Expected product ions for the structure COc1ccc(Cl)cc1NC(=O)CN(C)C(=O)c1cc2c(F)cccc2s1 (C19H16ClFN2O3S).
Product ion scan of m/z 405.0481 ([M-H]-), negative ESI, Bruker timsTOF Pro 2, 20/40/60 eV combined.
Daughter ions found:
132.0092 [6][C7H2NO2-] 140.9989 [18] 142.0063 [6][C6H5ClNO-] 151.0027 [100][C8H4FS-] 156.0222 [5][C7H7ClNO-] 163.0024 [5][C9H4FS-] 164.0106 [4] 165.0181 [15] 167.9864 [32] 207.0160 [9]
222.0399 [30][C11H9FNOS-] 232.9953 [6] 238.0149 [14] 248.0190 [11][C12H7FNO2S-] 253.0391 [65][C11H10ClN2O3-] 405.0486 [64][C19H15ClFN2O3S-]
Collision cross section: 193.2
